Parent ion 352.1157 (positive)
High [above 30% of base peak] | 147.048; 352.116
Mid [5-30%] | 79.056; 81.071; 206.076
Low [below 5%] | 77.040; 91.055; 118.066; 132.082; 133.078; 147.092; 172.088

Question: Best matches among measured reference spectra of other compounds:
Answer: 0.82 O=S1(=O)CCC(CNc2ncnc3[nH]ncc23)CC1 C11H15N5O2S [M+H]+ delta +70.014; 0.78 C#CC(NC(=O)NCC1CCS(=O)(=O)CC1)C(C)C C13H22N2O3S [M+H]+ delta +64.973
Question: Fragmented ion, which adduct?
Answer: [M+H]+
Question: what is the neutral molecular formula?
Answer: C16H21N3O2S2
Question: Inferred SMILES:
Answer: Cc1ccc(-c2nnc(SCC3CCS(=O)(=O)CC3)n2C)cc1
Question: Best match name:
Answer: 4-({[4-methyl-5-(4-methylphenyl)-4H-1,2,4-triazol-3-yl]sulfanyl}methyl)-1lambda6-thiane-1,1-dione
Question: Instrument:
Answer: Bruker timsTOF Pro 2
Question: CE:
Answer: 20/40/60 eV combined
Question: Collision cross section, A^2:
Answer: 183.9
